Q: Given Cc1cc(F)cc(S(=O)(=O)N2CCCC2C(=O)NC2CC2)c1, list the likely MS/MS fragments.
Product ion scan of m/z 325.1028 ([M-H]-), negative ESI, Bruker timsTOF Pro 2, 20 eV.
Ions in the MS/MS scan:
```
109.0439 <10.3>
109.0459 <16.8> (C7H6F-)
173.0068 <100.0>
173.0108 <34.3>
```
Collision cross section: 168.9
